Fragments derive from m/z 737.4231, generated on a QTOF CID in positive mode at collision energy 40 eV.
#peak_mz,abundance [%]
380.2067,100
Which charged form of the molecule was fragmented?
[2M+Na]+
Predicted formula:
C19H27N5O2
